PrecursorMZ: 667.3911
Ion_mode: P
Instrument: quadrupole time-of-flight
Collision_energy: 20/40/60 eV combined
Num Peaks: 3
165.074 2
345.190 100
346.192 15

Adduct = [2M+Na]+
Neutral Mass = 322.2005
Formula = C16H26N4O3
Fragments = 345.190 C16H26N4NaO3+
Smiles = CN(C)c1noc(CNC(=O)C2CC(O)(C3CCCCC3)C2)n1
Name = 3-cyclohexyl-N-{[3-(dimethylamino)-1,2,4-oxadiazol-5-yl]methyl}-3-hydroxycyclobutane-1-carboxamide
